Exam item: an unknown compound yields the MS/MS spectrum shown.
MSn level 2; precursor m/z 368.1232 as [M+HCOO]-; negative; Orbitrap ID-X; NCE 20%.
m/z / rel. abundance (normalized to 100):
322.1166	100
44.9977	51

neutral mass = 323.1245
precursor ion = C17H17F3N3O3-
fragments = 322.1166 C16H15F3N3O-
neutral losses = CH2O2 (formic acid from the adduct) to 322.1166
formula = C16H16F3N3O
rdbe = 9
groups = amide; benzene ring; imidazole; trifluoromethyl
smiles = FC(F)(F)CC(=O)Nc1cccc(-c2cn3c(n2)CCCC3)c1
